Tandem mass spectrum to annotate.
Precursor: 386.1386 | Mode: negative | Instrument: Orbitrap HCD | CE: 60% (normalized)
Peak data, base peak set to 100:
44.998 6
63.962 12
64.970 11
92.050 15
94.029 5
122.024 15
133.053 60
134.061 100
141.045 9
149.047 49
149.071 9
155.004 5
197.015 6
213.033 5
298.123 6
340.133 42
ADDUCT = [M+HCOO]-
FORMULA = C15H23N3O4S
SMILES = N(CCCN1CCOCC1)S(=O)(=O)c1ccc(NC(C)=O)cc1
